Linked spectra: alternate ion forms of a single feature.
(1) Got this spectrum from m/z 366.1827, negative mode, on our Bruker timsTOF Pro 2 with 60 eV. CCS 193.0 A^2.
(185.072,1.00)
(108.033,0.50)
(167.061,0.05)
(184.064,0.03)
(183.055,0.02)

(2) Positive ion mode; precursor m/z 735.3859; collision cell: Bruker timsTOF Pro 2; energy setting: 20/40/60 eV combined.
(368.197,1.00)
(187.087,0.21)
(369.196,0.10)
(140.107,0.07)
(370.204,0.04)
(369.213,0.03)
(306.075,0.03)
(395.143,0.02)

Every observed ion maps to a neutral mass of 367.1900 from 366.1827 as [M-H]-; 367.1893 from 735.3859 as [2M+H]+.
{"formula": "C21H25N3O3", "fragments": "from the [2M+H]+ precursor, 368.197 C21H26N3O3+; 187.087 C11H11N2O+; 140.107 C8H14NO+", "smiles": "CC(=O)N1CCC(CCC(=O)Nc2cnccc2Oc2ccccc2)CC1", "name": "3-(1-acetylpiperidin-4-yl)-N-(4-phenoxypyridin-3-yl)propanamide"}
